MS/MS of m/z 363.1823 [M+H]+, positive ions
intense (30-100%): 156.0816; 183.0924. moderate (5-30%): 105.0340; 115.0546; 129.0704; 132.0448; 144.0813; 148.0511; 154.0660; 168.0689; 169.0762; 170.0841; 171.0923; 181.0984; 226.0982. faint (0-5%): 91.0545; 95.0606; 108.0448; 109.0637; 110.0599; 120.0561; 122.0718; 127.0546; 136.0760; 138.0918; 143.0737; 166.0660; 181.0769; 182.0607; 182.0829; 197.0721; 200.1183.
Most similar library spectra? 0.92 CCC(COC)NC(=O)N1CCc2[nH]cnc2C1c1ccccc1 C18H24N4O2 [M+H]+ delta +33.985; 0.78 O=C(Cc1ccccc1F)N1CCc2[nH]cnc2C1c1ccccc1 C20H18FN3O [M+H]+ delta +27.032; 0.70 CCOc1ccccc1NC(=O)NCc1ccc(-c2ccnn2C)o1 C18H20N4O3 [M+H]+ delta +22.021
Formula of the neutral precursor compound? C21H22N4O2
Write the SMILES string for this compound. CCOc1ccc(NC(=O)N2CCc3[nH]cnc3C2c2ccccc2)cc1
Which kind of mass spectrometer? Bruker timsTOF Pro 2
Collision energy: 40 eV
CCS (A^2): 198.5
